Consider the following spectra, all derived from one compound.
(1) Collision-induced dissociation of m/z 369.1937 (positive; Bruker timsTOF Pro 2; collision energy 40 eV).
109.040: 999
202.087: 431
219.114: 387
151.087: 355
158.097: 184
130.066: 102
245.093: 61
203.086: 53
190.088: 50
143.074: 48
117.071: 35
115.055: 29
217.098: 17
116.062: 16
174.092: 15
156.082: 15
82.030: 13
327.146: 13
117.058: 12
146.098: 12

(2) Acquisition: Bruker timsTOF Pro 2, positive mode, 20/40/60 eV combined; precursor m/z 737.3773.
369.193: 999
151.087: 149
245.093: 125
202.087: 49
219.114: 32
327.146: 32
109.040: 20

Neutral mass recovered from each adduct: 368.1864 from 369.1937 as [M+H]+, 368.1850 from 737.3773 as [2M+H]+.
formula	C20H24N4O3
fragments	from the [M+H]+ precursor, 219.114 C12H15N2O2+, 202.087 C12H12NO2+, 158.097 C11H12N+, 151.087 C8H11N2O+, 109.040 C5H5N2O+
smiles	Cc1c(C(=O)N2CCc3c(cccc3N3CCOC3=O)C2)cnn1C(C)C
